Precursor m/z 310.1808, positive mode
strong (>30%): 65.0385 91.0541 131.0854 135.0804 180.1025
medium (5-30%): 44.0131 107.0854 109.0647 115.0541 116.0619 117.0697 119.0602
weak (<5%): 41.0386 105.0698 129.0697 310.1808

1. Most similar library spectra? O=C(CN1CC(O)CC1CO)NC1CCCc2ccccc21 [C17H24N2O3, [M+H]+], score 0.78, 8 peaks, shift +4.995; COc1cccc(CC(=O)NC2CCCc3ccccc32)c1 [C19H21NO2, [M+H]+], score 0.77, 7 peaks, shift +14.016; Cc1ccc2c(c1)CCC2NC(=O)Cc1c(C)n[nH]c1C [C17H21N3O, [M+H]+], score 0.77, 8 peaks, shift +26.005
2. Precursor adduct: [M+H]+
3. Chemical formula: C20H23NO2
4. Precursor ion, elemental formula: C20H24NO2+
5. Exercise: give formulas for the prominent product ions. 180.1025 C10H14NO2+, 135.0804 C9H11O+, 131.0854 C10H11+, 91.0541 C7H7+, 65.0385 C5H5+
6. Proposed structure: Cc1cccc(OC(C)C(=O)NC2CCCc3ccccc32)c1
7. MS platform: Orbitrap ID-X, MSn scans merged into one pseudo-MS2
8. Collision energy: stepped or merged NCE 15/20/40/60
